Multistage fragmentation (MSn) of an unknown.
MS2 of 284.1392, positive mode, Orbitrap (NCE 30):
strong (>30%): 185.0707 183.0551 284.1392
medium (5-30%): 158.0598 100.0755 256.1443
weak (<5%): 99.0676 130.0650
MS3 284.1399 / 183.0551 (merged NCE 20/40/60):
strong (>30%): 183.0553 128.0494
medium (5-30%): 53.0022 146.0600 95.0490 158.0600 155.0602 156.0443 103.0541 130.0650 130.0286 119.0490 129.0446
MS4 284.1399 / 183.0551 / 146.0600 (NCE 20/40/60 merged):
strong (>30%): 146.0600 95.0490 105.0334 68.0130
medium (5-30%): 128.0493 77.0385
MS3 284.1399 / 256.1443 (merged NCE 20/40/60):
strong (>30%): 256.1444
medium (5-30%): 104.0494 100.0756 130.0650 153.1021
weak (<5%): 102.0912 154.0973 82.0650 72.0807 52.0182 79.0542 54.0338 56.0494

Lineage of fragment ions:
C16H18N3O2+, minus C5H11NO gives C11H7N2O+
C16H18N3O2+, minus CO gives C15H18N3O+
1. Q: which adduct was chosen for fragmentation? [M+H]+
2. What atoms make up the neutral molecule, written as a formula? C16H17N3O2
3. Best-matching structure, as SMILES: CC1CN(C(=O)c2cncnc2-c2ccccc2)CCO1
